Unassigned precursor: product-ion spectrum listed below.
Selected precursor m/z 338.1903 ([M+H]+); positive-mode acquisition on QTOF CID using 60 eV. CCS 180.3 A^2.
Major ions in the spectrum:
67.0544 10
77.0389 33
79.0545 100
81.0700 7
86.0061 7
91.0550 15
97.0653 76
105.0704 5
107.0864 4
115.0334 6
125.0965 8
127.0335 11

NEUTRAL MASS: 337.1824
PRECURSOR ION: C17H28N3O2S+
FRAGMENTS: 127.0335 C5H7N2S+; 125.0965 C8H13O+; 97.0653 C6H9O+; 91.0550 C7H7+; 81.0700 C6H9+; 79.0545 C6H7+; 77.0389 C6H5+; 67.0544 C5H7+
FORMULA: C17H27N3O2S
RDBE: 6
GROUPS: amide, tertiary amine, thiazole
SMILES: C1CCCC12C(OCC)CC2N(C)CC(=O)N(C)c1nccs1
